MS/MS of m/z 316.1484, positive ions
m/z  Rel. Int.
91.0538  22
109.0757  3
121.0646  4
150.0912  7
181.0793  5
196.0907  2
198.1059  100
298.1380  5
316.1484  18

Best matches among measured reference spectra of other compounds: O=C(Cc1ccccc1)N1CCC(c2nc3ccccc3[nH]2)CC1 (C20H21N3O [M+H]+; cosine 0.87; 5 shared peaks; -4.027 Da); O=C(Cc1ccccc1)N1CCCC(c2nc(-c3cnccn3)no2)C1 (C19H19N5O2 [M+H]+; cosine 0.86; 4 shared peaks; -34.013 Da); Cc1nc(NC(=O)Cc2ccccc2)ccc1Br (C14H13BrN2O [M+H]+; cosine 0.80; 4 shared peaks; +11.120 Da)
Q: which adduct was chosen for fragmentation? [M+H]+
Give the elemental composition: C17H21N3OS
Losses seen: H2O (water) to 298.1380
Structure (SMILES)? CCc1nnc(C2CCN(C(=O)Cc3ccccc3)CC2)s1
MS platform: Orbitrap ID-X
CE: NCE 30
